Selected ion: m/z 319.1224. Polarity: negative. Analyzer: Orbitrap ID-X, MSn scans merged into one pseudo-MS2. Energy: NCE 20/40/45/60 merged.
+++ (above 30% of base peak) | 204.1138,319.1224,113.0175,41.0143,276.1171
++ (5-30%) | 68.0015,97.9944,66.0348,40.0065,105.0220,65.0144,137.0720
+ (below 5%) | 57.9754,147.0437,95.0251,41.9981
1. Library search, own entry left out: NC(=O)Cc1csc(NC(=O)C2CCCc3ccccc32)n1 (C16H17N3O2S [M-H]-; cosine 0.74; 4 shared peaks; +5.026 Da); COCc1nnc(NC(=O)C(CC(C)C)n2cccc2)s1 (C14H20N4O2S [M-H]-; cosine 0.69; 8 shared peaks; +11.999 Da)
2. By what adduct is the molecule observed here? [M-H]-
3. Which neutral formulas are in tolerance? C16H21N2O3P (+2.2 ppm), C15H20N4O2S (-3.2 ppm), C14H25Cl2F3 (+3.5 ppm), C13H14F2N8 (-4.0 ppm); 25 CHNOPSFCl formulas within 5 ppm
4. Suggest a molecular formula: C15H20N4O2S
5. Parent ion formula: C15H19N4O2S-
6. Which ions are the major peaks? 276.1171 C14H18N3OS-, 113.0175 C4H5N2S-, 97.9944 C3H2N2S-
7. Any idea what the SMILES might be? CC(C)CC(C(=O)Nc1nc(CC(N)=O)cs1)n1cccc1
